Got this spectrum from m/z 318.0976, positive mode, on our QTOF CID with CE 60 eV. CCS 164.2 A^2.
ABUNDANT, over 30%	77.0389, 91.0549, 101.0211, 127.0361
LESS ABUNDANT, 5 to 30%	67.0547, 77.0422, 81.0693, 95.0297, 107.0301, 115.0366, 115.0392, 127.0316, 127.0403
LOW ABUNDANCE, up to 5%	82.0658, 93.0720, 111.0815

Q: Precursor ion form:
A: [M+H]+
Q: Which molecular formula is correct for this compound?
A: C14H17F2NO3S
Q: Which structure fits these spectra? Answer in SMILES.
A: Cc1cc(F)c(S(=O)(=O)NCC2CC3CCC2O3)cc1F
